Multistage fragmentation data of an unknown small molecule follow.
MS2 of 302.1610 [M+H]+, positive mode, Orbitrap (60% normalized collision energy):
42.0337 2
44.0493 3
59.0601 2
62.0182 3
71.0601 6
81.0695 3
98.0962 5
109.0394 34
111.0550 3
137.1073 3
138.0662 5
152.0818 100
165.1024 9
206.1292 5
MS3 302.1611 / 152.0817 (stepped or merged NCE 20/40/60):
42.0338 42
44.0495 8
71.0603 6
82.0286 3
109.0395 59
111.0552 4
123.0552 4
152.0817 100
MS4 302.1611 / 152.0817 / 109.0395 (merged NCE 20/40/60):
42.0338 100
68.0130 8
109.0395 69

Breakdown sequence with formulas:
C15H20N5O2+, minus C8H10N2O gives C7H10N3O+, minus C2H5N gives C5H5N2O+
Question: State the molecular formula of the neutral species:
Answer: C15H19N5O2
Question: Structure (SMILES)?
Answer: C(Oc1ncccn1)C1CCCN(c2cc(=O)n(C)cn2)C1
